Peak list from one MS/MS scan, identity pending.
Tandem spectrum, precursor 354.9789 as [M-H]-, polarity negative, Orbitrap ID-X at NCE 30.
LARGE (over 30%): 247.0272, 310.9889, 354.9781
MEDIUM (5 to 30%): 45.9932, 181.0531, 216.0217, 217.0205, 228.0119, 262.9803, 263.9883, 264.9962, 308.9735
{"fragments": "310.9889 C12H8ClN2O4S-, 308.9735 C12H6ClN2O4S-, 264.9962 C12H8ClNO2S-, 263.9883 C12H7ClNO2S-, 228.0119 C12H6NO2S-, 45.9932 NO2-", "neutral_losses": "CO2 (carbon dioxide) to 310.9889; CH2O2 (formic acid (or H2O + CO)) to 308.9735", "formula": "C13H9ClN2O6S", "class": "Sulfanilides", "smiles": "O=C(O)c1ccccc1NS(=O)(=O)c1ccc(Cl)c([N+](=O)[O-])c1"}
